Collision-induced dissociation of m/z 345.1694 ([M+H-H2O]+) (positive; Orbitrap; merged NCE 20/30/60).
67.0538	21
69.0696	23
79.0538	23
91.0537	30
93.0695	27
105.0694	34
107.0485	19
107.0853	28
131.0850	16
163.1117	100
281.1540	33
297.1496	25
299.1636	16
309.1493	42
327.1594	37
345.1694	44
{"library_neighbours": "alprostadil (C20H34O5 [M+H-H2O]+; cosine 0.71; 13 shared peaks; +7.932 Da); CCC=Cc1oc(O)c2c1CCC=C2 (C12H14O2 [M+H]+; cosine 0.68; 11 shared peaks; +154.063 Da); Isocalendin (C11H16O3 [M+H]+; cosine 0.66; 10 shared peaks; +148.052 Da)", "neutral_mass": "362.1729", "candidate_formulas": "C20H26O6 (-0.7 ppm), C13H23F5N4O2 (-3.9 ppm), C21H22N4O2 (-4.4 ppm), C12H24FN8O2P (-4.7 ppm); 33 CHNOPSFCl formulas within 5 ppm", "formula": "C20H26O6", "fragments": "327.1594 C20H23O4+, 309.1493 C20H21O3+, 281.1540 C19H21O2+, 163.1117 C11H15O+, 107.0853 C8H11+, 105.0694 C8H9+, 93.0695 C7H9+, 91.0537 C7H7+", "neutral_losses": "H2O (water) to 327.1594; H4O2 (two waters) to 309.1493", "np_class": "Terpenoids / Diterpenoids / Secokaurane diterpenoids", "name": "Nodosin", "smiles": "C=C1C(=O)C23CC1CC(O)C2C12COC(O)C1C(C)(C)CCC2OC3=O"}
